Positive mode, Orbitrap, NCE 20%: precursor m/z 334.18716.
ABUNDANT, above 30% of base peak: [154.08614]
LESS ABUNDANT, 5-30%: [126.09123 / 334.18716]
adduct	[M+H]+
formula	C16H23N5O3
smiles	O=C(CN1CCCCCC1=O)NC1CCN(c2ncc[nH]c2=O)C1
